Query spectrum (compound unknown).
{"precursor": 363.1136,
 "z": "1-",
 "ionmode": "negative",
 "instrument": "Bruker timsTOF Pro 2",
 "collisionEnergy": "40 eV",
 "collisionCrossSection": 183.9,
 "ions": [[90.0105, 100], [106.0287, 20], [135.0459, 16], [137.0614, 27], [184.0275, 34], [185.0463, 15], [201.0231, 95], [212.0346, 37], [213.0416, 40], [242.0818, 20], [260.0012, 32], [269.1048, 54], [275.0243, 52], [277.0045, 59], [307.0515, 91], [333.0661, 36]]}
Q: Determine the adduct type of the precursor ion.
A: [M-H]-
Q: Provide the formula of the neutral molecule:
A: C16H20N4O4S
Q: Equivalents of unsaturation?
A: 9
Q: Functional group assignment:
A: methoxy; aniline nitrogen; nitrile; sulfonamide; benzene ring; pyrazole
Q: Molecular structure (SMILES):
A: COc1ccc(OC)c(S(=O)(=O)Nc2nn(C(C)(C)C)cc2C#N)c1
